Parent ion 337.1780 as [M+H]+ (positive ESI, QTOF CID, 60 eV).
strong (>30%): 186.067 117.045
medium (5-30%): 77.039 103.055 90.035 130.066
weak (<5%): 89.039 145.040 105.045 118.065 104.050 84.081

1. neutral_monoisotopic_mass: 336.1699
2. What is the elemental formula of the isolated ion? C18H21N6O+
3. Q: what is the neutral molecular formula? C18H20N6O
4. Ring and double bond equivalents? 12
5. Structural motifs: amide; benzene ring; piperidine; pyrazole
6. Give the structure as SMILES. Cc1nn(-c2ccccc2)nc1C(=O)N1CCCC(n2cccn2)C1
